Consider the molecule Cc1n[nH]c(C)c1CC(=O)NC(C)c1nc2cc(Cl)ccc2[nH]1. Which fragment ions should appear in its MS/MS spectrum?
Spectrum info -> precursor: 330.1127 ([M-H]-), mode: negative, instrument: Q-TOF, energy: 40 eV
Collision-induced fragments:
151.007 23 (C7H4ClN2-), 177.023 18 (C9H6ClN2-), 178.030 7, 194.049 100 (C9H9ClN3-)
CCS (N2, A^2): 181.1
